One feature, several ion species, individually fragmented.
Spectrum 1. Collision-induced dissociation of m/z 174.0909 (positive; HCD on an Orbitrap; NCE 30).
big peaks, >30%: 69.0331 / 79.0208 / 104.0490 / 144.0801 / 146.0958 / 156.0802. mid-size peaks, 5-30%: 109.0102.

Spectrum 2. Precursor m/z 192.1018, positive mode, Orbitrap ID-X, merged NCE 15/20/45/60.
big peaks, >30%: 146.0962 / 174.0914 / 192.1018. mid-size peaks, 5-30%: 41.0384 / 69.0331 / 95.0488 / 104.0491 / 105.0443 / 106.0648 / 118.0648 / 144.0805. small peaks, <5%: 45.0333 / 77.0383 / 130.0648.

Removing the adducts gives 191.0942 from 174.0909 as [M+H-H2O]+, 191.0945 from 192.1018 as [M+H]+.
- Formula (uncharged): C11H13NO2
- Identify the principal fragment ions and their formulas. from the [M+H]+ precursor, 174.0914 C11H12NO+, 146.0962 C10H12N+, 106.0648 C7H8N+, 104.0491 C7H6N+, 69.0331 C4H5O+
- Proposed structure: O=C(O)C1CCN(c2ccccc2)C1
- Molecule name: 1-Phenylpyrrolidine-3-carboxylic acid
